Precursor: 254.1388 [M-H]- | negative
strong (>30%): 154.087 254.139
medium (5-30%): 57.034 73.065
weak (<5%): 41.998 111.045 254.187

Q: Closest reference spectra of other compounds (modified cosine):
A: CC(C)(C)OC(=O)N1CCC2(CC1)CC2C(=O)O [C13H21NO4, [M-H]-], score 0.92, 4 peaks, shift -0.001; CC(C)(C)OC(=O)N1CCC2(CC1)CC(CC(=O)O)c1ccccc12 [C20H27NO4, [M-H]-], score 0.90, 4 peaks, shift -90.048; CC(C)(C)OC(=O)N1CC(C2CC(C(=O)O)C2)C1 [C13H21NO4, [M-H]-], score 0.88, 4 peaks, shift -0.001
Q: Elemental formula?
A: C13H21NO4
Q: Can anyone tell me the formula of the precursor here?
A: C13H20NO4-
Q: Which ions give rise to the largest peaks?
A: 154.087 C8H12NO2-, 73.065 C4H9O-, 57.034 C3H5O-
Q: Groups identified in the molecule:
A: carboxylic acid, carbamate, pyrrolidine
Q: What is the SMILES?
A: CC(C)(C)OC(=O)N1CC2CCCC2(C(=O)O)C1
Q: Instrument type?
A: Orbitrap ID-X, MSn scans merged into one pseudo-MS2
Q: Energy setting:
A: NCE 20/40/45/60 merged
